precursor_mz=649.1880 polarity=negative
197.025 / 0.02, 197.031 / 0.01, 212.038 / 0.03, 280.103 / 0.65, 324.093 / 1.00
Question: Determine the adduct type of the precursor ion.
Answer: [2M-H]-
Question: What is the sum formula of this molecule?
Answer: C15H19NO5S
Question: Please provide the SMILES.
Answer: CC1(C(=O)O)CCN(S(=O)(=O)c2ccc3c(c2)CCCO3)C1
Question: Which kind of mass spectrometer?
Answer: Bruker timsTOF Pro 2
Question: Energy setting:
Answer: 20/40/60 eV combined
Question: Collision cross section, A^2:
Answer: 231.8
